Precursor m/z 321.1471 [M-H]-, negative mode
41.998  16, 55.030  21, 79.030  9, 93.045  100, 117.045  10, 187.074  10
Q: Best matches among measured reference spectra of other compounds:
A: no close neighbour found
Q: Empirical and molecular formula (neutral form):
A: C17H18N6O
Q: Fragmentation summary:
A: 117.045 C7H5N2-, 79.030 C4H3N2-, 41.998 CNO-
Q: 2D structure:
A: CC(C)c1ncncc1C(=O)Nc1cccc(-c2nncn2C)c1
Q: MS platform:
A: Orbitrap ID-X
Q: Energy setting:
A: 60% (normalized)
